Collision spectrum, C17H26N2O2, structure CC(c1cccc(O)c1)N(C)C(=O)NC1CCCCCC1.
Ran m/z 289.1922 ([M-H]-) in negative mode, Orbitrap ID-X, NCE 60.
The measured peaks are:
strong (>30%): 119.0496 [C8H7O-] 150.0917 [C9H12NO-]
medium (5-30%): 93.0340 [C6H5O-] 120.0450 120.0574 [C8H8O-] 121.0653 [C8H9O-] 134.0605 [C8H8NO-] 135.0446
weak (<5%): 92.0262 [C6H4O-] 108.0211 134.0368
